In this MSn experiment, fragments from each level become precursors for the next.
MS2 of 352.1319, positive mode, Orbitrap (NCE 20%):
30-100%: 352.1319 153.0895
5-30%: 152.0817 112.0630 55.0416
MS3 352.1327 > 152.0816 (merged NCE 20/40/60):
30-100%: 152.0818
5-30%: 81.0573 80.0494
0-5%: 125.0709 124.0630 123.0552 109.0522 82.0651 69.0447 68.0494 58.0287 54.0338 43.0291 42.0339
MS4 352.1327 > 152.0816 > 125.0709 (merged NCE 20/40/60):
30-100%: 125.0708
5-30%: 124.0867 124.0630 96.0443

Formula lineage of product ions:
C16H22N3O4S+ -(C9H12O3S)-> C7H10N3O+ -(CHN)-> C6H9N2O+
{"adduct": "[M+H]+", "formula": "C16H21N3O4S", "smiles": "CCOc1ccc(S(=O)(=O)N2CCOc3c2c(C)nn3C)cc1C"}
